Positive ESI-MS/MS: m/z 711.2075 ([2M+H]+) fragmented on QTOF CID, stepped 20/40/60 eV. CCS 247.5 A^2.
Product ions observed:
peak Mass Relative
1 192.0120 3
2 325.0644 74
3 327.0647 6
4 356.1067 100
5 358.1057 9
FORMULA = C18H17N3O3S
RDBE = 12
SMILES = CNC(=O)c1cccc(CNC(=O)c2coc(-c3csc(C)n3)c2)c1
